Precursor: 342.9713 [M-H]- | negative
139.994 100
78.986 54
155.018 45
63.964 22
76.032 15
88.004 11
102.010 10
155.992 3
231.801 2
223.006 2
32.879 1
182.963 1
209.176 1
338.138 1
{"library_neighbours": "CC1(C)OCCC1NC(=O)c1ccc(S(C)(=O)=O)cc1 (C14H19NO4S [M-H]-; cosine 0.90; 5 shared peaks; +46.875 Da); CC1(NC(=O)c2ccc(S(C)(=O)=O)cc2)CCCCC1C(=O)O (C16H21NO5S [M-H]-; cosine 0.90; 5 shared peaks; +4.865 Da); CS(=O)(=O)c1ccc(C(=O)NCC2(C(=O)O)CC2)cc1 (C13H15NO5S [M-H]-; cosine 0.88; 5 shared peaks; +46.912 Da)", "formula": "C13H10Cl2N2O3S", "fragments": "155.018 C7H7O2S-; 78.986 CH3O2S-; 63.964 O2S-", "smiles": "CS(=O)(=O)c1ccc(C(=O)Nc2ncc(Cl)cc2Cl)cc1", "instrument": "Bruker timsTOF Pro 2", "collision_energy": "60 eV", "ccs": "177.0"}
